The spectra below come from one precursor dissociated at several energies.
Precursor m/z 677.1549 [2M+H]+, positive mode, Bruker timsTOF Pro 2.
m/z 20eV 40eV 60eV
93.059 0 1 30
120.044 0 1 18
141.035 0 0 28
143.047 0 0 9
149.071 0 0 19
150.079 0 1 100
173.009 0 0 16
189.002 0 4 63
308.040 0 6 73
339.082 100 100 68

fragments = 150.079 C8H10N2O+, 149.071 C8H9N2O+, 120.044 C7H6NO+
formula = C15H15FN2O4S
smiles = c1ccc(NS(=O)(=O)c2ccc(OC)cc2F)cc1C(=O)NC
name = 3-(2-fluoro-4-methoxybenzenesulfonamido)-N-methylbenzamide
